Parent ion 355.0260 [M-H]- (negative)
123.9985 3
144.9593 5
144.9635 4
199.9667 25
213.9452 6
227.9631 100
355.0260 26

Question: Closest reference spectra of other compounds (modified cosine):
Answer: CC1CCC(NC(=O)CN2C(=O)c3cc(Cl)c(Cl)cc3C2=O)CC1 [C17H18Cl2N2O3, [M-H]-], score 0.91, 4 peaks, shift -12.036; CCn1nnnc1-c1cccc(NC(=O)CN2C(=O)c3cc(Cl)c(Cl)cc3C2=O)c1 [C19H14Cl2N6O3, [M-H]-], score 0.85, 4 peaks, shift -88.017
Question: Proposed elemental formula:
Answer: C15H14Cl2N2O4
Question: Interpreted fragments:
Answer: 227.9631 C9H4Cl2NO2-; 199.9667 C8H4Cl2NO-; 144.9635 C6H3Cl2-
Question: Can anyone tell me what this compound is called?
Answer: 2-(5,6-dichloro-1,3-dioxo-2,3-dihydro-1H-isoindol-2-yl)-N-[(oxolan-3-yl)methyl]acetamide
Question: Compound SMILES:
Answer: O=C(CN1C(=O)c2cc(Cl)c(Cl)cc2C1=O)NCC1CCOC1
Question: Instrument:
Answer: Bruker timsTOF Pro 2
Question: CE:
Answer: stepped 20/40/60 eV
Question: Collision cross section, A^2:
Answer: 173.8
